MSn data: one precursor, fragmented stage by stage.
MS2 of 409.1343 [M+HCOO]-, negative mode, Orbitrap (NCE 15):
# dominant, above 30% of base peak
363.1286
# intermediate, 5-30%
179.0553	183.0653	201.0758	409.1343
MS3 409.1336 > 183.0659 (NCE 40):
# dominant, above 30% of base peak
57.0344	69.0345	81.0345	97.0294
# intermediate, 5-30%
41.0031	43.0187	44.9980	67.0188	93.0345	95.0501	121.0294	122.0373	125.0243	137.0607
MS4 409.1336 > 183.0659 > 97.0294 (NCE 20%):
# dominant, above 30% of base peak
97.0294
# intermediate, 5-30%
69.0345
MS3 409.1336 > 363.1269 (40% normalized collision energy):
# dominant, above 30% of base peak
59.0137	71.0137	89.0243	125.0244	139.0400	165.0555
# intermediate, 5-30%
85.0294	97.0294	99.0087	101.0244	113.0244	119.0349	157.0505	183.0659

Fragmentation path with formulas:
C16H25O12- -(C7H14O8)-> C9H11O4- -(C4H6O2)-> C5H5O2-
C16H25O12- -(CH2O2)-> C15H23O10-
FORMULA	C15H24O10
SMILES	CC1(O)CC(O)C2(O)C=COC(OC3OC(CO)C(O)C(O)C3O)C12
NAME	Harpagide
REPORTED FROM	Scrophularia ningpoensis, Harpagophytum procumbens and 72 more
